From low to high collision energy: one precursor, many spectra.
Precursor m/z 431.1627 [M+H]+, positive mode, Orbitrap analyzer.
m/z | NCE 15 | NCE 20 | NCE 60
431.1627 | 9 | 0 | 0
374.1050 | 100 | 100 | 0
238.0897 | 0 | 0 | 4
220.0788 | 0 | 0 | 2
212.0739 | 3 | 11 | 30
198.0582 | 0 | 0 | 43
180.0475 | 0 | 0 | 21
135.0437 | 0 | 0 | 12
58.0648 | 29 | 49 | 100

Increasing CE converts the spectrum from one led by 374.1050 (C19H20NO5S+) to one led by 58.0648 (C3H8N+).
1. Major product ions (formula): 374.1050 C19H20NO5S+; 212.0739 C10H14NO2S+; 198.0582 C9H12NO2S+; 180.0475 C9H10NOS+; 135.0437 C8H7O2+; 58.0648 C3H8N+
2. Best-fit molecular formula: C22H26N2O5S
3. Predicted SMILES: COC(=O)c1c(NC(=O)Cc2ccc3c(c2)OCO3)sc2c1CC(C)(C)NC2(C)C
